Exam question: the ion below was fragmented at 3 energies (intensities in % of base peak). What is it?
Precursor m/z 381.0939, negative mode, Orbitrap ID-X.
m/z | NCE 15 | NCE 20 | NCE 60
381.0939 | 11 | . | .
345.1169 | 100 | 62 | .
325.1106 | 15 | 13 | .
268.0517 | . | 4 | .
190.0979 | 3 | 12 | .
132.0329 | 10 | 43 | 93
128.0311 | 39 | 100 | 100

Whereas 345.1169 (C17H15F2N4O2-) is the most intense fragment under gentle conditions, 128.0311 (C6H4F2N-) prevails under harsh ones.
{"adduct": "[M+Cl]-", "formula": "C17H16F2N4O2", "smiles": "CN(C)Cc1noc2ccc(NC(=O)Nc3c(F)cccc3F)cc12"}
